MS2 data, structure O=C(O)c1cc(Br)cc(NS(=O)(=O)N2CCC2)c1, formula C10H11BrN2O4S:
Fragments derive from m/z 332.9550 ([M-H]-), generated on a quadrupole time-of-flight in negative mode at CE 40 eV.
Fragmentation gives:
Mass	RelativeIntensity
78.9185	1.000
211.9353	0.229
212.9430	0.032
231.9067	0.050
CCS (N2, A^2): 161.9
